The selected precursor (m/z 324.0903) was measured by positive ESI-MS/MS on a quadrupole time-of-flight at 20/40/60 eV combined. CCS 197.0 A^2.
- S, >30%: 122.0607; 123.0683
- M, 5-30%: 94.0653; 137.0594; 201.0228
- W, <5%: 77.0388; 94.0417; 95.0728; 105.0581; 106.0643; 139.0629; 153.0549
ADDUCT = [M+H]+
FORMULA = C15H17NO5S
FRAGMENTS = 201.0228 C8H9O4S+; 137.0594 C8H9O2+; 123.0683 C7H9NO+; 122.0607 C7H8NO+; 94.0653 C6H8N+
DIAGNOSTIC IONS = 77.0388 = phenyl
SMILES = COc1ccc(S(=O)(=O)Nc2ccc(C)c(O)c2)cc1OC
